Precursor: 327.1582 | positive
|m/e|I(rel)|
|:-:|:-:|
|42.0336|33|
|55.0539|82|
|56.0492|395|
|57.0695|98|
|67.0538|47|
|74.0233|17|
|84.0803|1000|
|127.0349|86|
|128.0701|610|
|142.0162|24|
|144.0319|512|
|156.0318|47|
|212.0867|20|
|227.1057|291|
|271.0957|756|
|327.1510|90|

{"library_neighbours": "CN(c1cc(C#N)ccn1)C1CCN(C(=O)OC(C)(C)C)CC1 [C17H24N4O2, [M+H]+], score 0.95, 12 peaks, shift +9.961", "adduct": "[M+H]+", "formula": "C15H23ClN4O2", "fragments": "271.0957 C11H16ClN4O2+, 144.0319 C5H7ClN3+, 128.0701 C6H10NO2+, 84.0803 C5H10N+, 56.0492 C3H6N+", "smiles": "CN(c1ncc(Cl)cn1)C1CCN(C(=O)OC(C)(C)C)CC1", "instrument": "Orbitrap ID-X", "collision_energy": "NCE 20/30/60 merged"}
